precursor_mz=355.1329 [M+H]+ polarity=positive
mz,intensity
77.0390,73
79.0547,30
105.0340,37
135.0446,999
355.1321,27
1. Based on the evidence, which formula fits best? C16H22N2O5S
2. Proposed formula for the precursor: C16H23N2O5S+
3. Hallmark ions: 135.0446 = methylenedioxybenzyl or methoxybenzoyl, 77.0390 = phenyl
4. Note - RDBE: 7
5. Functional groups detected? amide; sulfone; tertiary amine; benzene ring
6. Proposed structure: CCN(CC(=O)NC1CCS(=O)(=O)C1)Cc1ccc2c(c1)OCO2
7. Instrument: Bruker timsTOF Pro 2
8. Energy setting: stepped 20/40/60 eV
9. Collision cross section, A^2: 178.7
